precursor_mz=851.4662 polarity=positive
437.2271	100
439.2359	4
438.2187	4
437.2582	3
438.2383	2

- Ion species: [2M+Na]+
- What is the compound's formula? C21H30N6O3
- Formula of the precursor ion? C42H60N12NaO6+
- Assign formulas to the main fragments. 437.2271 C21H30N6NaO3+
- Instrument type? Bruker timsTOF Pro 2
- CE: stepped 20/40/60 eV
- CCS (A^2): 290.9
